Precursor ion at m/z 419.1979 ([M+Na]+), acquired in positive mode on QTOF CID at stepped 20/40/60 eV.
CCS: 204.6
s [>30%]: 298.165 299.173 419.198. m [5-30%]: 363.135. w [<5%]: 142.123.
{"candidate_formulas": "C20H32N2O4S (+1.0 ppm), C14H33N6O3PS (+3.6 ppm), C13H26F6N6O (+3.7 ppm), C19H35Cl2FN2O (-6.0 ppm), C24H24N6 (+6.1 ppm); 73 CHNOPSFCl formulas within 10 ppm", "formula": "C20H32N2O4S", "precursor_ion": "C20H32N2NaO4S+", "rdbe": "6", "smiles": "CCCCN1CCOCC1C(=O)Nc1cccc(CS(=O)(=O)C(C)(C)C)c1"}
